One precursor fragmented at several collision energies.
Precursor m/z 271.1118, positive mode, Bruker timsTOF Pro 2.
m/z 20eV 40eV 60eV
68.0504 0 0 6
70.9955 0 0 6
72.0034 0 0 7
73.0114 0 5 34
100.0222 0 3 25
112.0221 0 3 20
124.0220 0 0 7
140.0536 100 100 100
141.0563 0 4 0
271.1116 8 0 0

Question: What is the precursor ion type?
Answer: [M+H]+
Question: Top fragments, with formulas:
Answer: 140.0536 C7H10NS+; 100.0222 C4H6NS+
Question: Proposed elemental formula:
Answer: C12H18N2O3S
Question: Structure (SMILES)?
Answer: Cc1csc(C(C)(C)NC(=O)C2COCCO2)n1
